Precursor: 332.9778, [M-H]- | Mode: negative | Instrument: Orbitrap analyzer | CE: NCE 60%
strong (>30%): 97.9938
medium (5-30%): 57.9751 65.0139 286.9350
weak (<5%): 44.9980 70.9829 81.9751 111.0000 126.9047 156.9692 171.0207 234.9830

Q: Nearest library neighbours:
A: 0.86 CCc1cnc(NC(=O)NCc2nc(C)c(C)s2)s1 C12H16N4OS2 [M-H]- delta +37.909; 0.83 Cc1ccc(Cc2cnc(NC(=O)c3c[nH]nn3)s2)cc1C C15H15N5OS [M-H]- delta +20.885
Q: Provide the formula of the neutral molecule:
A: C11H11ClN2O4S2
Q: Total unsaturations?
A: 7
Q: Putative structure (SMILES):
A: c1(OC)cc(S(=O)(=O)Nc2nccs2)c(OC)cc1Cl
